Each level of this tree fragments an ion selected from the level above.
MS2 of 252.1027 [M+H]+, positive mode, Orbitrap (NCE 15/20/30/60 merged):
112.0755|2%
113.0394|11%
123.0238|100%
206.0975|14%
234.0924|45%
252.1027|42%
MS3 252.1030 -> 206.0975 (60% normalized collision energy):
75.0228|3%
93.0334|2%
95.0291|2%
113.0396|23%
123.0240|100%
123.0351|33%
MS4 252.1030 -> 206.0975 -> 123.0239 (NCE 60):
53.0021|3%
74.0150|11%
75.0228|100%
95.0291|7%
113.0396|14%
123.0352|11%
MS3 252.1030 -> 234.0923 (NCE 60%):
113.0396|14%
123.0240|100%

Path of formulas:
C13H15FNO3+ -(CH2O2)-> C12H13FNO+ -(C5H9N)-> C7H4FO+
C13H15FNO3+ -(H2O)-> C13H13FNO2+
Chemical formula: C13H14FNO3
SMILES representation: O=C(O)C1CCCN(C(=O)c2ccccc2F)C1
